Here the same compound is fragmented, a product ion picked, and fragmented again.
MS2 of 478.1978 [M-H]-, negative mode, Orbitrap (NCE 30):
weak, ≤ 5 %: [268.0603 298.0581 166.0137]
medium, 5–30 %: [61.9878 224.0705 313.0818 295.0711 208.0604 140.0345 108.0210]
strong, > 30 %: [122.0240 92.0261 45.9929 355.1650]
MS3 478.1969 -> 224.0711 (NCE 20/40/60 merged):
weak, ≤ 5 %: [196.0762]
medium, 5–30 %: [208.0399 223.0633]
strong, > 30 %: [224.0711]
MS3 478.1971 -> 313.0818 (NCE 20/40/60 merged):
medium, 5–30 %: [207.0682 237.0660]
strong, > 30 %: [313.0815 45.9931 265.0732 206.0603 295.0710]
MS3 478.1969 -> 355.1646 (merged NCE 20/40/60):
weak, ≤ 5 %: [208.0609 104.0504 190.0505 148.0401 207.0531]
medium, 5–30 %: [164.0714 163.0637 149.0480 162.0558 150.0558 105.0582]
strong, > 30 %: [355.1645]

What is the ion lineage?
C26H28N3O6- -(C12H18N2O4)-> C14H10NO2-
C26H28N3O6- -(C10H15NO)-> C16H13N2O5-
C26H28N3O6- -(C6H5NO2)-> C20H23N2O4-
{"formula": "C26H29N3O6", "class": "Hydropyridines", "smiles": "COC(=O)C1=C(C)NC(C)=C(C(=O)OCCN(C)Cc2ccccc2)C1c1cccc([N+](=O)[O-])c1", "name": "Nicardipine"}
